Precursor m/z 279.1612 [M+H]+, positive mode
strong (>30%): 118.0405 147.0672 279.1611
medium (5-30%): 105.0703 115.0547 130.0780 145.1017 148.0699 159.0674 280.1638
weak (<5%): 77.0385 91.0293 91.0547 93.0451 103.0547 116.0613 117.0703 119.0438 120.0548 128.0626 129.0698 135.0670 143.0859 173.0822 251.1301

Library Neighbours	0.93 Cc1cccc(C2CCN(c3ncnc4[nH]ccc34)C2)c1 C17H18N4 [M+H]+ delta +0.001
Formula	C17H18N4
Fragments	159.0674 C8H7N4+; 147.0672 C7H7N4+; 130.0780 C10H10+; 118.0405 C6H4N3+; 105.0703 C8H9+
Groups	benzene ring, pyrrolidine, pyrimidine
Smiles	Cc1ccccc1C1CCN(c2ncnc3[nH]ccc23)C1
Instrument	Bruker timsTOF Pro 2
Collision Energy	20/40/60 eV combined
Ccs	168.8
